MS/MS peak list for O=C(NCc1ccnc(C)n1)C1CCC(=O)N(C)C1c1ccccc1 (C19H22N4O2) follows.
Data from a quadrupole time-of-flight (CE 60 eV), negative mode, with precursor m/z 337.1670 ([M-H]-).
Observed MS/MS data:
82.0302	15	C4H4NO-
84.0450	53	C4H6NO-
93.0460	87	C5H5N2-
95.0628	12	C5H7N2-
107.0618	39	C6H7N2-
119.0616	11	C7H7N2-
120.0576	18	C6H6N3-
120.0700	11	C7H8N2-
121.0389	14	C6H5N2O-
121.0768	12	C7H9N2-
122.0721	25	C6H8N3-
148.0514	100	C7H6N3O-
157.0678	29
172.0867	15	C10H10N3-
250.1071	10
CCS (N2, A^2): 187.2
